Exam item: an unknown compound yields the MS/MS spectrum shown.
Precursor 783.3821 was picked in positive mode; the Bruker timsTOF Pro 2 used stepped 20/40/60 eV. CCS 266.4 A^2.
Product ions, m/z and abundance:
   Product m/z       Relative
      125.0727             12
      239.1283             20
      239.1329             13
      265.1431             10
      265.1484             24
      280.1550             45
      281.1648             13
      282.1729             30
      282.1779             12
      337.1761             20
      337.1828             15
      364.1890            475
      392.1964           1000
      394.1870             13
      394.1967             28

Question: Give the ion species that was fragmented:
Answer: [2M+H]+
Question: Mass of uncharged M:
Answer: 391.1869
Question: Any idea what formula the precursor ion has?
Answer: C38H43N18O2+
Question: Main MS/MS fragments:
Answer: 392.1964 C19H22N9O+; 280.1550 C16H18N5+
Question: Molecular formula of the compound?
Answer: C19H21N9O
Question: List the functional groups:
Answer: amide; pyridine; piperazine; pyrimidine
Question: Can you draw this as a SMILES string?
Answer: O=C(Cn1cnnn1)N1CCN(c2nc(-c3cccnc3)nc3c2CCC3)CC1
